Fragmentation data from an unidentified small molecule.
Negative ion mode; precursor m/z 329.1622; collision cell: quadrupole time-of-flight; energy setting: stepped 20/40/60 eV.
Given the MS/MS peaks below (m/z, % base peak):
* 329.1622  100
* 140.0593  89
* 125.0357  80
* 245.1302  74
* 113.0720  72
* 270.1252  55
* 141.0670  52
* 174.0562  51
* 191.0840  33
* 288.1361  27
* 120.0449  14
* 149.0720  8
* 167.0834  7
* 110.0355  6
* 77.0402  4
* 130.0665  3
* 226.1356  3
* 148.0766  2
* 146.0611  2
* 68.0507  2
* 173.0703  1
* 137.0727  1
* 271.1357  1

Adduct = [M-H]-
Formula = C17H22N4O3
Smiles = Cc1noc(C(NC(=O)C(C)NC(=O)c2ccccc2)C(C)C)n1
